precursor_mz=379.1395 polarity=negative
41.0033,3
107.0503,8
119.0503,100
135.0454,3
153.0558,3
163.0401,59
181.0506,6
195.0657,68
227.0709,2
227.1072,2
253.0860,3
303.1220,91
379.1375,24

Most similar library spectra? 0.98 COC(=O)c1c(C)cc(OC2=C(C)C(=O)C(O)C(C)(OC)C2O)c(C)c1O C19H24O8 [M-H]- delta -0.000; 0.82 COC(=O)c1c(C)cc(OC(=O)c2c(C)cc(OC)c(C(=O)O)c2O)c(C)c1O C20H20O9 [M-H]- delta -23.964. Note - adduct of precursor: [M-H]-. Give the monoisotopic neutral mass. 380.1471. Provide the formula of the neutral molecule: C19H24O8. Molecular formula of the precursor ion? C19H23O8-. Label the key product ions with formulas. 195.0657 C10H11O4-, 163.0401 C9H7O3-, 119.0503 C8H7O-. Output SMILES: COC(=O)c1c(C)cc(O)c(C)c1OC1C(=O)C(C)=C(O)C(O)C1(C)OC. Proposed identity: methyl 2-(4,5-dihydroxy-6-methoxy-3,6-dimethyl-2-oxocyclohex-3-en-1-yl)oxy-4-hydroxy-3,6-dimethylbenzoate. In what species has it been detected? Penicillium roseopurpureum. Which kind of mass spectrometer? Orbitrap ID-X. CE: NCE 20/30/60 merged.
